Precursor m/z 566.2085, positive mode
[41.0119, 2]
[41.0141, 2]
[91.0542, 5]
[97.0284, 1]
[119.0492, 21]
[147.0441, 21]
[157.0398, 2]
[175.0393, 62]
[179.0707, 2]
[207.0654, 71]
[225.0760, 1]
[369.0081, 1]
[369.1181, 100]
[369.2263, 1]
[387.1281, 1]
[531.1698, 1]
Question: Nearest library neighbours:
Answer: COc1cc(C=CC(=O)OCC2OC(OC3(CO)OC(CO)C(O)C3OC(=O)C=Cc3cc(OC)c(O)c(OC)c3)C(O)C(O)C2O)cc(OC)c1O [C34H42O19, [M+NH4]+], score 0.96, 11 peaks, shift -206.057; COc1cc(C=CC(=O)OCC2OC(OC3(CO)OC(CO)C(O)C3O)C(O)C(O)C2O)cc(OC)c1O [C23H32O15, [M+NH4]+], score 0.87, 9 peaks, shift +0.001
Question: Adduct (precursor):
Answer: [M+NH4]+
Question: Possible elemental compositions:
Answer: C23H32O15 (+1.0 ppm), C34H29O5P (-1.1 ppm), C22H36ClF2O9P (-1.2 ppm); 296 CHNOPSFCl formulas within 5 ppm
Question: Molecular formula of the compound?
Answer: C23H32O15
Question: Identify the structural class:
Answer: Cinnamic acids and derivatives / Hydroxycinnamic acids and derivatives
Question: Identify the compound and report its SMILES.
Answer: COc1cc(C=CC(=O)OC2C(O)C(CO)OC2(CO)OC2OC(CO)C(O)C(O)C2O)cc(OC)c1O
Question: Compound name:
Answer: Sibiricose A6
Question: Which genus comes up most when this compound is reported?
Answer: Polygala
Question: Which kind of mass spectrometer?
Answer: Orbitrap ID-X
Question: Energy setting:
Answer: NCE 15/20/60 merged
